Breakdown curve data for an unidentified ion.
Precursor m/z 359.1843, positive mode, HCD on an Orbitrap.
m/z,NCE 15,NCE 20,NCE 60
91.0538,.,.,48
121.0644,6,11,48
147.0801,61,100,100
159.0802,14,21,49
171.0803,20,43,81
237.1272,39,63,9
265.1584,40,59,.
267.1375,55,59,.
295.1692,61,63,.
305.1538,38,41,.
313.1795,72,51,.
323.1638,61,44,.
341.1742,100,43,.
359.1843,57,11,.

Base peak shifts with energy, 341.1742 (C21H25O4+) first, then 147.0801 (C10H11O+) at the top of the ramp.
1. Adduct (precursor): [M+H]+
2. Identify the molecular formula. C21H26O5
3. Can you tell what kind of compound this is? Steroids and steroid derivatives / Hydroxysteroids
4. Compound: prednisone
5. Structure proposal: C12C(=O)CC3(C)C(CCC3(O)C(=O)CO)C1CCC1=CC(=O)C=CC12C
